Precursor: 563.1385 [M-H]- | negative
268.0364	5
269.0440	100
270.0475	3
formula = C26H28O14
fragments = 269.0440 C15H9O5-; 268.0364 C15H8O5-
np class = Shikimates and Phenylpropanoids / Flavonoids
groups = phenol; alcohol; glycoside; benzene ring
name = apiin
smiles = O=c1cc(-c2ccc(O)cc2)oc2cc(OC3OC(CO)C(O)C(O)C3OC3OCC(O)(CO)C3O)cc(O)c12
reported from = Petroselinum crispum, Linum salsoloides, Limonium axillare, Lens culinaris and others
instrument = Orbitrap ID-X
collision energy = NCE 45%
